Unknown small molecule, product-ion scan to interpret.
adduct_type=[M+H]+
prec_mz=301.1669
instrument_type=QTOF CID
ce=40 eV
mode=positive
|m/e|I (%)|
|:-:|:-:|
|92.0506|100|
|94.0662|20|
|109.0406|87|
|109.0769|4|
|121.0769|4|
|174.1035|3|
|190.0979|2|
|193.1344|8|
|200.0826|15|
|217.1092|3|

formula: C16H20N4O2
groups: amide, pyridine, pyrazole
smiles: Cc1cc(C(=O)N(Cc2cccnc2)CC2CCCO2)[nH]n1
